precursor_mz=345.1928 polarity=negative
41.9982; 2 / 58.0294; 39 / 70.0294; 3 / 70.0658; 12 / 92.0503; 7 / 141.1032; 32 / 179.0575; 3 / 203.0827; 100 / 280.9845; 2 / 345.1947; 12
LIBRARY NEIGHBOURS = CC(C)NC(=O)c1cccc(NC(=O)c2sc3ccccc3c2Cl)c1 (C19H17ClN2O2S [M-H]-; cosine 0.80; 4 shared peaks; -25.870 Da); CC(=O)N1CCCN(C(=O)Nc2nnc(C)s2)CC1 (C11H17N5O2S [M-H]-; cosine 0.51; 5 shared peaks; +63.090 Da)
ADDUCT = [M-H]-
NEUTRAL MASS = 346.2005
FORMULA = C18H26N4O3
DIAGNOSTIC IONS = 41.9982 = cyanate
GROUPS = amide; urea; benzene ring
SMILES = C(C)(=O)N1CCCN(C(=O)Nc2ccc(C(=O)NC(C)C)cc2)CC1
INSTRUMENT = Orbitrap ID-X
COLLISION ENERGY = NCE 30%
